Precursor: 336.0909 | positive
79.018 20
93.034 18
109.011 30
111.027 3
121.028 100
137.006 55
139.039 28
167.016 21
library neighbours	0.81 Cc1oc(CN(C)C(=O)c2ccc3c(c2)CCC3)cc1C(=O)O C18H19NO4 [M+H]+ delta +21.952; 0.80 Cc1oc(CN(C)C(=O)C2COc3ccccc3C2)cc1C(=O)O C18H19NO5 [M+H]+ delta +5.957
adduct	[M+H]+
candidate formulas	C16H17NO5S (+2.6 ppm), C12H8F3N9 (-5.5 ppm), C13H15F2NO7 (+5.9 ppm), C17H18FNOS2 (+6.7 ppm); 78 CHNOPSFCl formulas within 10 ppm
formula	C16H17NO5S
fragments	167.016 C8H7O2S+; 139.039 C7H7O3+; 137.006 C7H5OS+; 121.028 C7H5O2+; 109.011 C6H5S+
smiles	Cc1oc(CN(C)C(=O)c2cc3c(s2)CCOC3)cc1C(=O)O
instrument	Bruker timsTOF Pro 2
collision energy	60 eV
ccs	250.4
